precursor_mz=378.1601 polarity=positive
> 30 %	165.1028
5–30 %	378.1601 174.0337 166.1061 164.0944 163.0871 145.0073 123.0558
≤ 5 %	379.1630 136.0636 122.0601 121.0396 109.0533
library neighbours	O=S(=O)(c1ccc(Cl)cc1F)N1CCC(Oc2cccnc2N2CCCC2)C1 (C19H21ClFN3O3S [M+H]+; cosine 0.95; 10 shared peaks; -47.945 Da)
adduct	[M+H]+
candidate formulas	C17H23N5O3S (+1.8 ppm), C20H25FNO3P (-7.4 ppm), C17H20FN5O4 (+7.7 ppm); 93 CHNOPSFCl formulas within 10 ppm
formula	C17H23N5O3S
fragments	165.1028 C9H13N2O+; 145.0073 C4H5N2O2S+; 123.0558 C6H7N2O+
smiles	C1CCCN1c1ncccc1OC1CCN(S(=O)(=O)c2cn(C)cn2)C1
instrument	Bruker timsTOF Pro 2
collision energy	40 eV
ccs	181.8
